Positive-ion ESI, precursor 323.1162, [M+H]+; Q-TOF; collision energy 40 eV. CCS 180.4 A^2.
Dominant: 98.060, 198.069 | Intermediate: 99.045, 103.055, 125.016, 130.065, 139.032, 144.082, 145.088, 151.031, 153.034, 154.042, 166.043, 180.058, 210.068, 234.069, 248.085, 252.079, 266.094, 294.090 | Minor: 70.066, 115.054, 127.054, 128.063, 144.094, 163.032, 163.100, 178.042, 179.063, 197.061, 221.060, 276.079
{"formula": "C16H19ClN2O3", "rdbe": "8", "smiles": "O=C1CCC(C(=O)N2CCOC(c3ccc(Cl)cc3)C2)CN1", "name": "5-[(2S)-2-(4-chlorophenyl)morpholine-4-carbonyl]piperidin-2-one"}
